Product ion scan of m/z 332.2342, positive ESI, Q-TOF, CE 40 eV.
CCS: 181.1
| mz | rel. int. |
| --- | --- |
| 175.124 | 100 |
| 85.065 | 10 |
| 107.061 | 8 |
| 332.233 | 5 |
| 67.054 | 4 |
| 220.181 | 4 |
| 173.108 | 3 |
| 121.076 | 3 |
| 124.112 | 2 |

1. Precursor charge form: [M+H]+
2. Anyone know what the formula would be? C19H29N3O2
3. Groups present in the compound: amide; pyridine; piperidine
4. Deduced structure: CCN(CC1CCN(c2ccccn2)CC1)C(=O)C1CCOCC1
